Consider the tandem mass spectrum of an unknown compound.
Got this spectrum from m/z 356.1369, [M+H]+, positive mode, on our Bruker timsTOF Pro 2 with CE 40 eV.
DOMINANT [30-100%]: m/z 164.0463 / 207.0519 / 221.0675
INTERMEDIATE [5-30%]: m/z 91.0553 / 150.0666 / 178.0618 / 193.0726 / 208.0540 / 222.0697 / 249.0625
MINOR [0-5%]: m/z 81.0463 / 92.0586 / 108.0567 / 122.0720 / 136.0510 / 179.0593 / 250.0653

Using [M+H]+, the arithmetic 356.1369 - 1.0073 gives 355.1296 Da for M.
Tolerance 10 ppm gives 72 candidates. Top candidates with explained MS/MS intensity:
C15H22N3O5P -0.2 ppm, 99%
C16H22ClN3O4 -0.7 ppm, 99%
C17H17N5O4 +4.4 ppm, 100%
C14H21N5O4S -5.1 ppm, 100%
C17H25NO3S2 +5.7 ppm, 99%
Rather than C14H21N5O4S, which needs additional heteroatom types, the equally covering C17H17N5O4 is selected (+4.4 ppm, RDBE 12).
Breaking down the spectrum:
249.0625 C10H9N4O4+, loss of C7H9N
221.0675 C9H9N4O3+, loss of C8H9NO
207.0519 C8H7N4O3+, loss of C9H11NO
193.0726 C8H9N4O2+, loss of C9H9NO2
91.0553 C7H7+, loss of C10H11N5O4; benzyl/tropylium
Rough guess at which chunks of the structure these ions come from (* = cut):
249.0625 *C(=O)CCc1nc2c(=O)[nH]c(=O)n(C)c2nc1O
221.0675 *CCc1nc2c(=O)[nH]c(=O)n(C)c2nc1O
207.0519 *Cc1nc2c(=O)[nH]c(=O)n(C)c2nc1O
193.0726 *Cc1nc2c(=O)[nH]c(=O)n(C)c2nc1*
Annotation: O=C(CCc1nc2c(=O)[nH]c(=O)n(C)c2nc1O)NCc1ccccc1, C17H17N5O4
